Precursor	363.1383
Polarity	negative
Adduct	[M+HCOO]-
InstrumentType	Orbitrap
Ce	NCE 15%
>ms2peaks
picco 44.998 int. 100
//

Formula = C17H22N2O2S
Groups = methoxy, urea, benzene ring, thiophene
Smiles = COc1ccc(CCNC(=O)NC(C)Cc2cccs2)cc1
